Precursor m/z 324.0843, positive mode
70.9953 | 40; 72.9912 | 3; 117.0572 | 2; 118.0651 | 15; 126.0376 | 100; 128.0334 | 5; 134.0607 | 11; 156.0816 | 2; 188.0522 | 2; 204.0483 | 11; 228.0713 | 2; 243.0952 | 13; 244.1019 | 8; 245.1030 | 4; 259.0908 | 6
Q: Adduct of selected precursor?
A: [M+H]+
Q: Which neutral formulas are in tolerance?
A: C14H17N3O2S2 (+2.5 ppm), C7H20ClFN5O2PS (+6.9 ppm), C10H17ClF3NO5 (+7.1 ppm); 72 CHNOPSFCl formulas within 10 ppm
Q: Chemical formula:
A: C14H17N3O2S2
Q: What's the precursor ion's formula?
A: C14H18N3O2S2+
Q: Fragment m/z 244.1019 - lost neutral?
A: H2NO2S
Q: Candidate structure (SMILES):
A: CCc1nc(CN2CCc3cc(S(N)(=O)=O)ccc32)cs1
Q: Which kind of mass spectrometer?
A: Bruker timsTOF Pro 2
Q: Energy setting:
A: 40 eV
Q: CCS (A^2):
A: 176.3
